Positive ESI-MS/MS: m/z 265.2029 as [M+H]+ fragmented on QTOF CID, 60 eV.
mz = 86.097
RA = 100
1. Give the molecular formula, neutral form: C14H24N4O
2. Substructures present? amide, tertiary amine, pyrrolidine, pyrazole
3. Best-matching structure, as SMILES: CCN(CC)CC(=O)N1CCCC1Cn1cccn1
